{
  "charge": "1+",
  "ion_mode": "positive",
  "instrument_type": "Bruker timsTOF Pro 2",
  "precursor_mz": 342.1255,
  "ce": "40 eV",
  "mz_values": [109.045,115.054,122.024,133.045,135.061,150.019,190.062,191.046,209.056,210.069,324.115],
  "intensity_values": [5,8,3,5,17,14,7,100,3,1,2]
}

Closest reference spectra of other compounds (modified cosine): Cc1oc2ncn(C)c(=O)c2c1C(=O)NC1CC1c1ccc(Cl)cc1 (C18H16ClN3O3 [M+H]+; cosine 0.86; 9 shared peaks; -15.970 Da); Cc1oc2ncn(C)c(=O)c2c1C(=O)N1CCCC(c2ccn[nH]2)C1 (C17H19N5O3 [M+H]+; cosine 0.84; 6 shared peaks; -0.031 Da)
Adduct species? [M+H]+
Candidate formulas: C10H18ClF2N7O2 (+1.1 ppm), C18H16FN3O3 (+1.9 ppm), C18H19N3O2S (-4.6 ppm), C11H19N9S2 (-6.6 ppm), C16H16ClN7 (+7.8 ppm); 65 CHNOPSFCl formulas within 10 ppm
Which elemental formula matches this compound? C18H16FN3O3
Structure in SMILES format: Cc1oc2ncn(C)c(=O)c2c1C(=O)NC1CC1c1ccc(F)cc1
